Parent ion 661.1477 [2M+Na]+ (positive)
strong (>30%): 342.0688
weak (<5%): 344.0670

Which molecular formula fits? C15H14FN3O2S. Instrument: Bruker timsTOF Pro 2. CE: 20 eV. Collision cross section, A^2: 261.7.
